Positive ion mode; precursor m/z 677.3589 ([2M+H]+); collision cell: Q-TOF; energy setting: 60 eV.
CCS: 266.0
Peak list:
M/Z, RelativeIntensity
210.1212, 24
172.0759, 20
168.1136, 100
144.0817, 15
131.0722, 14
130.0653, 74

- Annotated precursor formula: C38H45N8O4+
- Peak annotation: 172.0759 C11H10NO+, 168.1136 C8H14N3O+, 144.0817 C10H10N+, 130.0653 C9H8N+
- Which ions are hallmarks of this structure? 130.0653 = indolylmethyl (quinolinium)
- From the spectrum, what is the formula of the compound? C19H22N4O2
- What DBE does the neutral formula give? 11
- Moieties: amide; benzene ring; indole; pyrrolidine
- Inferred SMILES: c1ccc2c(CCC(=O)N3CCCC3c3noc(CC)n3)c[nH]c2c1
- Name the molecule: 1-[2-(5-ethyl-1,2,4-oxadiazol-3-yl)pyrrolidin-1-yl]-3-(1H-indol-3-yl)propan-1-one
